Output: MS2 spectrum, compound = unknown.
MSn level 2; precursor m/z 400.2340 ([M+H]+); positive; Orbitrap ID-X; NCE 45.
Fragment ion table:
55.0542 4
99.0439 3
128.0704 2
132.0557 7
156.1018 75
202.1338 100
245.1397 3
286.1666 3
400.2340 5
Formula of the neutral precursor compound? C21H29N5O3
List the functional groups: tertiary amine; aniline nitrogen; pyridine; piperidine
Report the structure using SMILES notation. CC1CCCN(c2ccc(-c3noc(CN4CCC5(CC4)OCCO5)n3)cn2)C1
Compound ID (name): 8-({3-[6-(3-methylpiperidin-1-yl)pyridin-3-yl]-1,2,4-oxadiazol-5-yl}methyl)-1,4-dioxa-8-azaspiro[4.5]decane
